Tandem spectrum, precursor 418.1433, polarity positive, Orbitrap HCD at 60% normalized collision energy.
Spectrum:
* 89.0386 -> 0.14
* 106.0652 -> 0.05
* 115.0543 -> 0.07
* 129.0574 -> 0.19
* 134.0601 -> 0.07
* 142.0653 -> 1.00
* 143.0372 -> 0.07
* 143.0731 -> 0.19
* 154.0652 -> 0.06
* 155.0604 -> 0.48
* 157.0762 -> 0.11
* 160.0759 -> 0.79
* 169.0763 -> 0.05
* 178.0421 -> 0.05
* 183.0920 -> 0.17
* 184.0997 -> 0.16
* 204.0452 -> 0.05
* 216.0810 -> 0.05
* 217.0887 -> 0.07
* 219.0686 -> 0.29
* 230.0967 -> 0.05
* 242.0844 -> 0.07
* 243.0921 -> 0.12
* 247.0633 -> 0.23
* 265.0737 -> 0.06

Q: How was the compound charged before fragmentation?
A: [M+H]+
Q: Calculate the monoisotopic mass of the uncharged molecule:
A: 417.1356
Q: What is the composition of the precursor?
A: C23H21ClN5O+
Q: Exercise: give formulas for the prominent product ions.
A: 247.0633 C13H12ClN2O+, 219.0686 C12H12ClN2+, 155.0604 C10H7N2+
Q: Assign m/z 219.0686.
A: C12H12ClN2+
Q: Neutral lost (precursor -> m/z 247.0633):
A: C10H9N3
Q: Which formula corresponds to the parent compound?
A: C23H20ClN5O
Q: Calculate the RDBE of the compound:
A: 16
Q: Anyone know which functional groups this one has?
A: amide, benzene ring, pyridine, pyrazole, aryl chloride
Q: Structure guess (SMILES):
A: Cc1nn(Cc2cccc(C(=O)NN=Cc3cccc4cccnc34)c2)c(C)c1Cl
